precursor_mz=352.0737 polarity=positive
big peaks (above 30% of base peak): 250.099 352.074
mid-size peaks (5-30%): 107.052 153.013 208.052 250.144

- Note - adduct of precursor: [M+Na]+
- Which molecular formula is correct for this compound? C15H20ClNO3S
- Write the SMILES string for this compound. Cc1ccc(C(=O)N(C(C)CS(C)(=O)=O)C2CC2)c(Cl)c1
- Instrument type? Bruker timsTOF Pro 2
- CE: 20/40/60 eV combined
- CCS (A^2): 175.5
